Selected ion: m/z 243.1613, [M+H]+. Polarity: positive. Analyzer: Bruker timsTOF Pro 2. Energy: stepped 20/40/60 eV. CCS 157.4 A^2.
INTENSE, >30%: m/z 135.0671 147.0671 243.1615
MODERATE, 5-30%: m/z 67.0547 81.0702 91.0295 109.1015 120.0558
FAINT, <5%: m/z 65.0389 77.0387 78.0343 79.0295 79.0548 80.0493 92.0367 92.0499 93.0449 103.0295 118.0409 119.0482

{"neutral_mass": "242.1531", "precursor_ion": "C14H19N4+", "fragments": "147.0671 C7H7N4+; 135.0671 C6H7N4+; 120.0558 C6H6N3+; 109.1015 C8H13+; 67.0547 C5H7+", "formula": "C14H18N4", "rdbe": "8", "groups": "aniline nitrogen, nitrile", "smiles": "Cc1cc(C#N)c(NCCC2=CCCCC2)nn1"}
